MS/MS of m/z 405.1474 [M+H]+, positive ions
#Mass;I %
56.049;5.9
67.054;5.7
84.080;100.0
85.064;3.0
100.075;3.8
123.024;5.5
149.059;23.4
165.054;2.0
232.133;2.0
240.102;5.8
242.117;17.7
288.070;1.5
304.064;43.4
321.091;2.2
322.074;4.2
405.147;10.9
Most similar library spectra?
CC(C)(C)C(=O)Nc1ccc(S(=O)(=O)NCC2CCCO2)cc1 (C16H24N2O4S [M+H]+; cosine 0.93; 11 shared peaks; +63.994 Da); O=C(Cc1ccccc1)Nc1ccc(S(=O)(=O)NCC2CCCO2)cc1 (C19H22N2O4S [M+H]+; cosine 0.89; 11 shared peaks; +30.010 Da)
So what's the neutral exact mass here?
404.1406
Elemental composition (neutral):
C20H24N2O5S
Key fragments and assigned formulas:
304.064 C15H14NO4S+, 242.117 C15H16NO2+, 149.059 C9H9O2+, 84.080 C5H10N+, 56.049 C3H6N+
Identify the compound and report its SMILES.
c1cc(S(=O)(=O)NCC2CCCO2)ccc1NC(=O)c1cccc(OCC)c1
Instrument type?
Orbitrap ID-X
CE:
NCE 20
